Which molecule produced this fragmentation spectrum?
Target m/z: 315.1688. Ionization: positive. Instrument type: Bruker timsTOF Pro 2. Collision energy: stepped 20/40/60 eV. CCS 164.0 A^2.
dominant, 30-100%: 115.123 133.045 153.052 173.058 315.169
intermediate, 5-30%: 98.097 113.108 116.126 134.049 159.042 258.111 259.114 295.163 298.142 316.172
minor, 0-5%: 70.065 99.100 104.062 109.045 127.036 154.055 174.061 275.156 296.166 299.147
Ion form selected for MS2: [M+H]+
What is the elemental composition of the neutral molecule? C16H21F3N2O
Report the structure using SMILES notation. CC1CN(C(=O)CCc2ccc(C(F)(F)F)cc2)CC(C)N1
